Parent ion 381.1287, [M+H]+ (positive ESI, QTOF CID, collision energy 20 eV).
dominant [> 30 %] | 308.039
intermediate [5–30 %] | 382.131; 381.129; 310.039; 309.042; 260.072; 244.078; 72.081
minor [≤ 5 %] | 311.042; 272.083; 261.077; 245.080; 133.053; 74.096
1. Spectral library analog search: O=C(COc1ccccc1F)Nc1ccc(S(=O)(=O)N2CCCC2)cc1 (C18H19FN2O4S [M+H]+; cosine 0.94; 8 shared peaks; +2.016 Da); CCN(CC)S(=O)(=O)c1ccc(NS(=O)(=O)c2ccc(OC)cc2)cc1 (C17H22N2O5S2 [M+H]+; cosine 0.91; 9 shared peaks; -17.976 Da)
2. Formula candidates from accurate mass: C18H21FN2O4S (+2.1 ppm), C17H24Cl2F2N2O (-5.1 ppm), C12H26FO10P (-8.8 ppm); 144 CHNOPSFCl formulas within 10 ppm
3. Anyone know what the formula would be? C18H21FN2O4S
4. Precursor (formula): C18H22FN2O4S+
5. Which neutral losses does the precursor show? C4H11N (diethylamine) to 308.039
6. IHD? 9
7. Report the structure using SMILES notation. CCN(CC)S(=O)(=O)c1ccc(NC(=O)COc2ccccc2F)cc1
